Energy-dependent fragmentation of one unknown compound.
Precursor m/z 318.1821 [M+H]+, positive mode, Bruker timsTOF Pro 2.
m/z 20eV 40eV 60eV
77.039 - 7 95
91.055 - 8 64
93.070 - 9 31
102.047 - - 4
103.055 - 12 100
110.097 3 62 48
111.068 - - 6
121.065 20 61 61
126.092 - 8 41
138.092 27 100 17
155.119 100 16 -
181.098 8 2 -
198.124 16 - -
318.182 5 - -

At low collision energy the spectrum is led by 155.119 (C8H15N2O+); at high energy, 103.055 (C8H7+) takes over.
1. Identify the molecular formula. C17H23N3O3
2. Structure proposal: CC(NC(=O)NCc1nc(C(C)(C)C)co1)c1cccc(O)c1
3. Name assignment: 3-[(4-tert-butyl-1,3-oxazol-2-yl)methyl]-1-[(1S)-1-(3-hydroxyphenyl)ethyl]urea
